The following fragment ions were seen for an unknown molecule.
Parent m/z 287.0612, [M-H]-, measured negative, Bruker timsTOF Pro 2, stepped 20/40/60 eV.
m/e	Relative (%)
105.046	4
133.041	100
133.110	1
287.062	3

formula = C13H12N4O2S
groups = amide, nitrile, pyridine, thiazole
smiles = CC(=O)Nc1nc(Cn2ccc(C)c(C#N)c2=O)cs1
name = N-{4-[(3-cyano-4-methyl-2-oxo-1,2-dihydropyridin-1-yl)methyl]-1,3-thiazol-2-yl}acetamide
